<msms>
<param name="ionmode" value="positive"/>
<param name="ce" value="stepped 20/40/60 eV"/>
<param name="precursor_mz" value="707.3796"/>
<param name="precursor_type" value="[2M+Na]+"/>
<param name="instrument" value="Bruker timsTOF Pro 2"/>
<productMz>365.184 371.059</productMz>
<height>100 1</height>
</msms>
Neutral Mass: 342.1943
Formula: C20H26N2O3
Fragments: 365.184 C20H26N2NaO3+
